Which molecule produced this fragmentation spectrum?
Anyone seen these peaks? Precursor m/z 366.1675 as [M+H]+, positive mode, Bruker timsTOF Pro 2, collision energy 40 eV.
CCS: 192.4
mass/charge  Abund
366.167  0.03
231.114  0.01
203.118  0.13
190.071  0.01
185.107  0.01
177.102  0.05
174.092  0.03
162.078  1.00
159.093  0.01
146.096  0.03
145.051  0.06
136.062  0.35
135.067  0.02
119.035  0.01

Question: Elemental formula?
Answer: C18H19N7O2
Question: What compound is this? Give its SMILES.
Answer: c1(NC(=O)C(C)n2cnc3c(N)ncnc32)ccc2c(c1)CCN(C)C2=O
